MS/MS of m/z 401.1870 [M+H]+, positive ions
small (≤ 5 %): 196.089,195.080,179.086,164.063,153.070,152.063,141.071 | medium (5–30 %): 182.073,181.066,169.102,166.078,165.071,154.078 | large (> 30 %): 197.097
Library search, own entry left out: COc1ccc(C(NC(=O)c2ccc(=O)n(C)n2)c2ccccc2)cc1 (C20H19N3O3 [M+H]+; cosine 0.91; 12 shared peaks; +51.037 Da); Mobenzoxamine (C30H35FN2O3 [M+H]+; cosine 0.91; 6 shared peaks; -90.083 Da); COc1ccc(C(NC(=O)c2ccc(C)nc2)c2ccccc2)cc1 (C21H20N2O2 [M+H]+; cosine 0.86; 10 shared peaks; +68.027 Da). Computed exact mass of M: 400.1787. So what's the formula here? C25H24N2O3. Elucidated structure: COc1cccc(C(NC(=O)c2ccc3c(c2)CCC(=O)N3C)c2ccccc2)c1. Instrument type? Bruker timsTOF Pro 2. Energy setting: 20/40/60 eV combined. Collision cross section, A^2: 207.6.
